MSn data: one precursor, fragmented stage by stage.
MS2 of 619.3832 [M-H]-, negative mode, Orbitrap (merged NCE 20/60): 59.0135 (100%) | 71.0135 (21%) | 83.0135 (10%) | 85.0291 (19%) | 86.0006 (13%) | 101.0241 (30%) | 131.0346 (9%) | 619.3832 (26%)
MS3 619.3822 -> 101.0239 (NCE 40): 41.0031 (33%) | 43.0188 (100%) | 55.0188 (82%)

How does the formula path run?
C35H55O9- -(C31H50O6)-> C4H5O3-
Formula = C35H56O9
Class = Steroidal glycosides
Smiles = CC(=CCCC(C)C1CC(O)C2(C)C3CCC4C(C)(C)C(OC5OCC(O)C(O)C5O)CCC45CC35CC(O)C12C)C(=O)O
